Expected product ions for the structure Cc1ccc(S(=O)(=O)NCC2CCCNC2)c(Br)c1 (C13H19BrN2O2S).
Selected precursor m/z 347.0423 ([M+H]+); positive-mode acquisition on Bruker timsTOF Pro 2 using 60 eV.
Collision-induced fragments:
90.047 (int. 100) <C7H6+>
89.038 (int. 73) <C7H5+>
168.965 (int. 68) <C7H6Br+>
82.065 (int. 44) <C5H8N+>
70.064 (int. 21) <C4H8N+>
79.054 (int. 13) <C6H7+>
84.082 (int. 12) <C5H10N+>
77.040 (int. 9) <C6H5+>
108.059 (int. 8)
69.070 (int. 7) <C5H9+>
198.970 (int. 7)
Ion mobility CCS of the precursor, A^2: 170.0
